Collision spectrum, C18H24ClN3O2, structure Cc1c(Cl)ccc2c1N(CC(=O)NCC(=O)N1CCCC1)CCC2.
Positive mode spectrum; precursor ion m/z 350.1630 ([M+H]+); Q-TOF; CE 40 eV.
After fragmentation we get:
+++ (over 30%): 194.0738 [C11H13ClN+]
++ (5 to 30%): 159.1050 [C11H13N+] / 158.0973 [C11H12N+]
+ (up to 5%): 181.0661 / 179.0499
CCS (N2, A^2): 188.2
